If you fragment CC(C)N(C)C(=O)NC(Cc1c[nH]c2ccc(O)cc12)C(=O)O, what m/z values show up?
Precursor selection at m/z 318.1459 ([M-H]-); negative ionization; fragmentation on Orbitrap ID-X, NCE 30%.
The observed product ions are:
41.9981;5 (CNO-)
67.0297;8
100.0035;100 (C3H2NO3-)
146.0605;11 (C9H8NO-)
158.0605;50 (C10H8NO-)
201.1139;5
202.0503;55 (C11H8NO3-)
245.0560;33 (C12H9N2O4-)
